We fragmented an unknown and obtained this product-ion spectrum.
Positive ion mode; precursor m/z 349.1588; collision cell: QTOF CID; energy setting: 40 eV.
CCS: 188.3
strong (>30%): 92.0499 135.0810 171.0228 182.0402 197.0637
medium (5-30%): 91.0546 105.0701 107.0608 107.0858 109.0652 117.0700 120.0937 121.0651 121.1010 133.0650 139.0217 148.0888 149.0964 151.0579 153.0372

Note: [M+H]+ assumed; M = 349.1588 - 1.0073 = 348.1515 Da.
Tolerance 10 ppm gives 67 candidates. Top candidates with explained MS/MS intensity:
C15H25FN2O4S -1.1 ppm, 87%
C16H18F2N6O +1.5 ppm, 91%
C18H24N2O3S +2.2 ppm, 97%
C13H25ClN6OS +4.6 ppm, 97%
C12H25N6O2PS +5.1 ppm, 97%
Result: C18H24N2O3S (+2.2 ppm, RDBE 8). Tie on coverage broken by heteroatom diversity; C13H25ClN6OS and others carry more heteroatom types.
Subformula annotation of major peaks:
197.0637 C10H13O2S+, loss of C8H12N2O
182.0402 C9H10O2S+, loss of C9H15N2O
153.0372 C8H9OS+, loss of C10H16N2O2
151.0579 C9H11S+, loss of C9H14N2O3
149.0964 C10H13O+, loss of C8H12N2O2S
135.0810 C9H11O+, loss of C9H14N2O2S
120.0937 C9H12+, loss of C9H13N2O3S
105.0701 C8H9+, loss of C10H16N2O3S
92.0499 C6H6N+, loss of C12H19NO3S
Portions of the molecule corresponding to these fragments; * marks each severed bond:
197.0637 *c1cc(C)c(C(C)C)cc1S(*)(=O)=O
149.0964 *Oc1cc(C)c(C(C)C)cc1*
135.0810 *c1cc(*)c(OCC)cc1C
92.0499 *Cc1ccccn1
The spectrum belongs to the C18H24N2O3S compound CCOc1cc(C)c(C(C)C)cc1S(=O)(=O)NCc1ccccn1.
